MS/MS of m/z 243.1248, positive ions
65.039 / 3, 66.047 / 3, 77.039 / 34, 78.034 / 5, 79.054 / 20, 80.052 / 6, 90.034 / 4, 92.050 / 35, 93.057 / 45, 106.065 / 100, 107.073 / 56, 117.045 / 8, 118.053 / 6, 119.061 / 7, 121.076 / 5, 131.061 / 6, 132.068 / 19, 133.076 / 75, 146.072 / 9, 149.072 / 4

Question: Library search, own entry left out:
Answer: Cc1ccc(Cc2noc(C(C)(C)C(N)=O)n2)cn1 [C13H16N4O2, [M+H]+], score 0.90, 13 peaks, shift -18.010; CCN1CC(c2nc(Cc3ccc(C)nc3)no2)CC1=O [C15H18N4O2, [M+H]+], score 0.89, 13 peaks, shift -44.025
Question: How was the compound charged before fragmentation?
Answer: [M+H]+
Question: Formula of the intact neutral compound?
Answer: C13H14N4O
Question: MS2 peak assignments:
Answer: 107.073 C7H9N+; 106.065 C7H8N+; 93.057 C6H7N+
Question: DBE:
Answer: 9
Question: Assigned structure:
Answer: Cc1ccc(Cc2noc(C(C)(C)C#N)n2)cn1
Question: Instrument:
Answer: Bruker timsTOF Pro 2
Question: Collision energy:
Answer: 60 eV
Question: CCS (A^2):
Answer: 162.3
